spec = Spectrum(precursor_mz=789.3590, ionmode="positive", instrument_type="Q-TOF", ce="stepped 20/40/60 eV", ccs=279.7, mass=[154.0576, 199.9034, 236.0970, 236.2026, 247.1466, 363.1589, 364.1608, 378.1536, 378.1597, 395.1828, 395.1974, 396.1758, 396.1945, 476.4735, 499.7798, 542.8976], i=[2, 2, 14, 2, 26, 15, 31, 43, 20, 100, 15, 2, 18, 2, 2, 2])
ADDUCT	[2M+H]+
NEUTRAL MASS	394.1753
FORMULA	C20H22N6O3
FRAGMENTS	395.1828 C20H23N6O3+
GROUPS	amide; methoxy; tertiary amine; benzene ring; piperidine
SMILES	COC1(c2nc(-c3cnccn3)no2)CCN(Cc2ccc(C(N)=O)cc2)CC1
